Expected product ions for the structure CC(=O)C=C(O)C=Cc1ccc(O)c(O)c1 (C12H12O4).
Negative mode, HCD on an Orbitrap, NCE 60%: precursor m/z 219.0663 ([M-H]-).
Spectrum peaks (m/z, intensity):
strong (>30%): 135.0444 [C8H7O2-]
medium (5-30%): 57.0340 [C3H5O-] 133.0288 [C8H5O2-] 134.0366 [C8H6O2-] 161.0235
weak (<5%): 107.0496 [C7H7O-] 132.0209 177.0548 [C10H9O3-]
